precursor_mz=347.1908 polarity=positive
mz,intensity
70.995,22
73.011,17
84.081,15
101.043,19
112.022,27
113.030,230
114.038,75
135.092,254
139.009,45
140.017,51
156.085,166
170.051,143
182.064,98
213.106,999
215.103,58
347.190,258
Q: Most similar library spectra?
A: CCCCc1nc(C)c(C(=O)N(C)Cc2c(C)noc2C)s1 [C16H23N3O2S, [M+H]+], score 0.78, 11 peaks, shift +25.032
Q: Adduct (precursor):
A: [M+H]+
Q: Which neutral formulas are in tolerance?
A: C18H26N4OS (+2.3 ppm), C17H28ClFN2O2 (+3.4 ppm), C22H28ClF (-8.2 ppm); 38 CHNOPSFCl formulas within 10 ppm
Q: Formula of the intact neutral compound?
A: C18H26N4OS
Q: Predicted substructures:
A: amide; pyrazole; thiazole
Q: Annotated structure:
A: Cc1nc(CC(C)C)sc1C(=O)N(C)C1CCCc2c1cnn2C
Q: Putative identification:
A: N,4-dimethyl-N-(1-methyl-4,5,6,7-tetrahydro-1H-indazol-4-yl)-2-(2-methylpropyl)-1,3-thiazole-5-carboxamide
Q: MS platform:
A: Bruker timsTOF Pro 2
Q: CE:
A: stepped 20/40/60 eV
Q: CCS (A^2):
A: 188.9
